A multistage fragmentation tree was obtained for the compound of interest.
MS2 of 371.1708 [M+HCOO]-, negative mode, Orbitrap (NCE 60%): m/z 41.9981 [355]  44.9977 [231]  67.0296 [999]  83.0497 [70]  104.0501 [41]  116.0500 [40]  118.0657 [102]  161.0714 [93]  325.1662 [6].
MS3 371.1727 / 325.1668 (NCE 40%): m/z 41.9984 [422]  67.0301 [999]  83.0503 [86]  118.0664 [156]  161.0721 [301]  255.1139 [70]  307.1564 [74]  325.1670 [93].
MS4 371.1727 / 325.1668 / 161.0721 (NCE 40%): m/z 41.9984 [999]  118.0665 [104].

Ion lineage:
C19H23N4O4-, minus CH2O2 gives C18H21N4O2-, minus C9H12N2O gives C9H9N2O-
1. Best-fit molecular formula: C18H22N4O2
2. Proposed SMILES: O=C(NC1CC(Cn2cccn2)CC1O)c1ccnc2c1CCC2
